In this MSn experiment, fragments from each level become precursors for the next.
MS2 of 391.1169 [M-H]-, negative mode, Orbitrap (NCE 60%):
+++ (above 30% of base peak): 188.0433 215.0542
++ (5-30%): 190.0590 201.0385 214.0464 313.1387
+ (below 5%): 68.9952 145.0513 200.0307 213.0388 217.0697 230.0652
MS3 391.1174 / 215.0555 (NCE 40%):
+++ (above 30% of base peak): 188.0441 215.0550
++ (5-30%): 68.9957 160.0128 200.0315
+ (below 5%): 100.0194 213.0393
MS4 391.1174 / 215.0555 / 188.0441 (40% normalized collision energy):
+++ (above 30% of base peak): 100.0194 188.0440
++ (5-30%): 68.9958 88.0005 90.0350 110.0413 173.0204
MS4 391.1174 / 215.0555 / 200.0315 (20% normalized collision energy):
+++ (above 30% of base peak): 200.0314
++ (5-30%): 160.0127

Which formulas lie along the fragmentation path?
C14H18F3N6O2S-, minus C6H12N2O2S gives C8H6F3N4-, minus CHN gives C7H5F3N3-
C14H18F3N6O2S-, minus C6H12N2O2S gives C8H6F3N4-, minus CH3 gives C7H3F3N4-
Molecular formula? C14H19F3N6O2S. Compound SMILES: Cc1c(NCC2CCCN2S(C)(=O)=O)nn2c(C(F)(F)F)nnc2c1C.
